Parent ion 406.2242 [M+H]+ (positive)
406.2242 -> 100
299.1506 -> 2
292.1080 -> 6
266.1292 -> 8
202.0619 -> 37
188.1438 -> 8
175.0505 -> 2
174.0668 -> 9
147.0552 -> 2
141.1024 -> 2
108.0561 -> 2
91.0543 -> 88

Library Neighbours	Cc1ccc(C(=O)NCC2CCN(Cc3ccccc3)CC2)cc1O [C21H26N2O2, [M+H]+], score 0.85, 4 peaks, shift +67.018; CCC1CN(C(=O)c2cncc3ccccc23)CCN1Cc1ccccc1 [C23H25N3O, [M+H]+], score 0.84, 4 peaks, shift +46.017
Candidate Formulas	C23H27N5O2 (+1.1 ppm), C17H33Cl2N7 (-1.3 ppm), C15H32ClN9S (-5.1 ppm), C11H33ClN9O3P (+9.1 ppm); 65 CHNOPSFCl formulas within 10 ppm
Formula	C23H27N5O2
Precursor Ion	C23H28N5O2+
Groups	amide, tertiary amine, benzene ring, pyridine, piperidine, pyrazole
Smiles	n1cc(-n2cc(C(=O)NCC3CCCCN3Cc3ccccc3)ccc2=O)cn1C
Instrument	Bruker timsTOF Pro 2
Collision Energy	stepped 20/40/60 eV
Ccs	204.2
